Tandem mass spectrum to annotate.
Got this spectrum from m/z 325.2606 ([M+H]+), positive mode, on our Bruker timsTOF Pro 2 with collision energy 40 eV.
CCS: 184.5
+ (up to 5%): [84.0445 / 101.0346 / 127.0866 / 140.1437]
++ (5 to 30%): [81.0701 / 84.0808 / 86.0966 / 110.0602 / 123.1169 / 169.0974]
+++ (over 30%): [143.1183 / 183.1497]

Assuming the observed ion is [M+H]+, M is 325.2606 - 1.0073 = 324.2533 Da.
10 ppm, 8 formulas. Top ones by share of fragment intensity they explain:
C10H32N10S +0.3 ppm, 15%
C17H32N4O2 +2.5 ppm, 100%
C10H29FN10O +7.2 ppm, 31%
C12H30F2N8 -8.7 ppm, 15%
C22H32N2 -9.9 ppm, 24%
Fragments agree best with C17H32N4O2, which has 4 rings plus double bonds and a +2.5 ppm error.
Interpreting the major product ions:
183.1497 C10H19N2O+, loss of C7H14N2O
169.0974 C8H13N2O2+, loss of C9H20N2
143.1183 C7H15N2O+, loss of C10H18N2O
127.0866 C6H11N2O+, loss of C11H22N2O
123.1169 C9H15+, loss of C8H18N4O2
110.0602 C6H8NO+, loss of C11H25N3O
86.0966 C5H12N+, loss of C12H21N3O2
84.0808 C5H10N+, loss of C12H23N3O2; tetrahydropyridinium (piperidine type)
81.0701 C6H9+, loss of C11H24N4O2
The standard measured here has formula C17H32N4O2 and structure C1CCCN(C(=O)CNC(=O)NC2CC(C)(C)NC(C)(C)C2)C1.
